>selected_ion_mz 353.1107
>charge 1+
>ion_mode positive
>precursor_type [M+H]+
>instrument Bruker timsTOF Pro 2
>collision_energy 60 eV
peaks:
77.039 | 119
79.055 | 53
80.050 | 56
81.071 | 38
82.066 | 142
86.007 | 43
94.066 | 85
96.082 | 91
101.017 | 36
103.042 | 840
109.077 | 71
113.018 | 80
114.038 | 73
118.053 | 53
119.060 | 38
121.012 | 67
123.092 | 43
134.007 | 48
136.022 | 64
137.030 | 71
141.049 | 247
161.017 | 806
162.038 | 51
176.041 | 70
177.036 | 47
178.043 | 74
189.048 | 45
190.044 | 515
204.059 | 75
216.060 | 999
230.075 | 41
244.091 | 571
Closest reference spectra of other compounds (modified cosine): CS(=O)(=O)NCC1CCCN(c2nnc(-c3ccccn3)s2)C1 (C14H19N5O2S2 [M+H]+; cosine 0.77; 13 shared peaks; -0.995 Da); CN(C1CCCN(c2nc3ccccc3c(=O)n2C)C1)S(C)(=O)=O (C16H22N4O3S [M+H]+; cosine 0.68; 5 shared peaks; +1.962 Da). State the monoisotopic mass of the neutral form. 352.1028. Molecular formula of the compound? C15H20N4O2S2. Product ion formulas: 244.091 C13H14N3S+, 216.060 C11H10N3S+, 190.044 C9H8N3S+, 161.017 C8H5N2S+, 96.082 C6H10N+, 94.066 C6H8N+, 82.066 C5H8N+, 77.039 C6H5+. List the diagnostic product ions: 77.039 = phenyl. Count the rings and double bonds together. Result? 8. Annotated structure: N1(c2nnc(-c3ccccc3)s2)CCCC(CNS(C)(=O)=O)C1. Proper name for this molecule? N-{[1-(5-phenyl-1,3,4-thiadiazol-2-yl)piperidin-3-yl]methyl}methanesulfonamide.
